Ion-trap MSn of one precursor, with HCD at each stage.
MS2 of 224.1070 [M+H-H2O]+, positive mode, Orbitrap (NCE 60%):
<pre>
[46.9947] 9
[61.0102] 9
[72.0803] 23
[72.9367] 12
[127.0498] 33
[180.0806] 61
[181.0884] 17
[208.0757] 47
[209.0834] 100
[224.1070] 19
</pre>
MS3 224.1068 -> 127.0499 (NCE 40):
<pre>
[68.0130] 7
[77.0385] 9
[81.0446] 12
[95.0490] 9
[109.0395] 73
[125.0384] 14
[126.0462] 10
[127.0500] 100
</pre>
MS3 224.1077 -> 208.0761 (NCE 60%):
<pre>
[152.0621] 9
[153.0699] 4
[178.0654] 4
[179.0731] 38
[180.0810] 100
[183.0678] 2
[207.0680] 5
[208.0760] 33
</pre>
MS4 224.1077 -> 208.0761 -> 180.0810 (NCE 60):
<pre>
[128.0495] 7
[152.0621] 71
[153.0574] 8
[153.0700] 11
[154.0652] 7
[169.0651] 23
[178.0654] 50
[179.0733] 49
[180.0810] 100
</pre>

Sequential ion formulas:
C15H14NO+ -(CH4)-> C14H10NO+ -(CO)-> C13H10N+
formula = C15H15NO2
smiles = Cc1cccc(Nc2ccccc2C(=O)O)c1C
name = mefenamic acid
